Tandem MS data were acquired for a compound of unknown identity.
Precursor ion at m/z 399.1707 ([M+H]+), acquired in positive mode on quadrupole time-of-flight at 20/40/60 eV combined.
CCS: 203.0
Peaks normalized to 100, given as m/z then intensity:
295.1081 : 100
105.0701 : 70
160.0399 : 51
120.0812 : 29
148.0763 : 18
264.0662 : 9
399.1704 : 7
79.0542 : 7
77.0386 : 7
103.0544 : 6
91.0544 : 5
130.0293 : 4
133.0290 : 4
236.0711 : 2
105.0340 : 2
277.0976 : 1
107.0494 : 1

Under [M+H]+, neutral M equals 399.1707 - 1.0073 = 398.1634 Da.
The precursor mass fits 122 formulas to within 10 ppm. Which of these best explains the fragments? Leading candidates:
C17H24ClFN6O2 +0.2 ppm, 99%
C25H22N2O3 +1.0 ppm, 100%
C22H23FN2O4 -1.9 ppm, 100%
C15H20F2N8O3 +2.0 ppm, 100%
C20H23ClN6O +3.1 ppm, 100%
Candidate C25H22N2O3 preferred (+1.0 ppm, RDBE 16); candidates such as C22H23FN2O4 achieve the same coverage only with more heteroatom kinds.
The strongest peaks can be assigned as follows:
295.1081 C17H15N2O3+, loss of C8H8
264.0662 C16H10NO3+, loss of C9H13N
160.0399 C9H6NO2+, loss of C16H17NO
148.0763 C9H10NO+, loss of C16H13NO2
120.0812 C8H10N+, loss of C17H13NO3
105.0701 C8H9+, loss of C17H14N2O3
103.0544 C8H7+, loss of C17H16N2O3
79.0542 C6H7+, loss of C19H16N2O3
77.0386 C6H5+, loss of C19H18N2O3; phenyl
Which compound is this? 4-[(1,3-dioxo-2,3-dihydro-1H-isoindol-2-yl)methyl]-N-methyl-N-(1-phenylethyl)benzamide, C25H22N2O3, SMILES CC(c1ccccc1)N(C)C(=O)c1ccc(CN2C(=O)c3ccccc3C2=O)cc1.
Isomers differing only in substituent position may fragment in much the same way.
